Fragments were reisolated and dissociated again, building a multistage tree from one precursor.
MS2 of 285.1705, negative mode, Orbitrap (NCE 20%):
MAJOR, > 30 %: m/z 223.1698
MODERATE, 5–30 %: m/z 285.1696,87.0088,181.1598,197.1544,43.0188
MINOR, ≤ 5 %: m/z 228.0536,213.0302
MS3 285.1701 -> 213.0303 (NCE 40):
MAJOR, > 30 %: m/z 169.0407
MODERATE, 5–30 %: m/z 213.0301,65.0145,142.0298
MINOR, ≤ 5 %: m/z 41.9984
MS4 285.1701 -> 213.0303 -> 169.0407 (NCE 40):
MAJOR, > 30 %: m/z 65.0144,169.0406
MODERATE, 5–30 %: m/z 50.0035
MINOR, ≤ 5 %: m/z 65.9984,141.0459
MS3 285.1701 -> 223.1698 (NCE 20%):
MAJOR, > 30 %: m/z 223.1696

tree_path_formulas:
C15H25O5- -(CH2O3)-> C14H23O2-
- Note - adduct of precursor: [M-H]-
- what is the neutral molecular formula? C15H26O5
- Molecule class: Lipids and lipid-like molecules > Fatty Acyls > Fatty acids and conjugates
- Compound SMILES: C=CCCCCCCCCC(C(=O)O)C(O)CC(=O)O
